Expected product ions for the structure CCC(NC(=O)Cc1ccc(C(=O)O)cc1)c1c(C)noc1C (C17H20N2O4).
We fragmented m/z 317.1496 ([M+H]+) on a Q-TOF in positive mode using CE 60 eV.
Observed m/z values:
77.040 50 C6H5+
79.055 39 C6H7+
80.050 100 C5H6N+
81.058 82 C5H7N+
91.055 96 C7H7+
94.065 46 C6H8N+
95.074 43 C6H9N+
96.045 12 C5H6NO+
96.081 82 C6H10N+
107.050 81 C7H7O+
135.044 47 C8H7O2+
138.091 11 C8H12NO+
Collision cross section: 168.2
